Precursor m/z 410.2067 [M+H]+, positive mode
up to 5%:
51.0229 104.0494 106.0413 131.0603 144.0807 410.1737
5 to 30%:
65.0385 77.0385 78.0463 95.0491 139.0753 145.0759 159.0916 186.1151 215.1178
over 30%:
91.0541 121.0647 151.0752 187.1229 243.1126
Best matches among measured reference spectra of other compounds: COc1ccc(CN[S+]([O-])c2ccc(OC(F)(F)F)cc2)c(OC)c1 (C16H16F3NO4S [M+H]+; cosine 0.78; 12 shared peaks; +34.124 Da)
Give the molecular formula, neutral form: C23H27N3O4
Which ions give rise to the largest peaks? 243.1126 C14H15N2O2+, 151.0752 C9H11O2+, 91.0541 C7H7+
The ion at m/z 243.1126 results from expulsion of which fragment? C9H13NO2
Index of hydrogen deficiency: 12
Molecule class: Carboxylic acids and derivatives / Amino acids, peptides, and analogues
Annotation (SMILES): c12ccc(C(=O)NCc3ccc(OC)cc3OC)cc1N(C)C(=O)C1CCCCN21
Substance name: N-[(2,4-DIMETHOXYPHENYL)METHYL]-5-METHYL-6-OXO-5H,6H,6AH,7H,8H,9H,10H-PYRIDO[1,2-A]QUINOXALINE-3-CARBOXAMIDE
Instrument: Orbitrap ID-X, MSn scans merged into one pseudo-MS2
Which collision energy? stepped or merged NCE 20/30/40/60
